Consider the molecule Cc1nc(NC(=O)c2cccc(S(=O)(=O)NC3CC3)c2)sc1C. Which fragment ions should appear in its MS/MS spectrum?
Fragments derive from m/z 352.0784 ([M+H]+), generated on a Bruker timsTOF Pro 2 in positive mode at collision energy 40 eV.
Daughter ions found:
104.026 269
105.070 100
115.054 221
117.058 199
132.081 181
148.076 77
168.996 114 C7H5O3S+
198.079 84
214.056 241
224.038 999 C10H10NO3S+
232.067 171 C12H12N2OS+
334.068 136 C15H16N3O2S2+
Collision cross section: 187.3
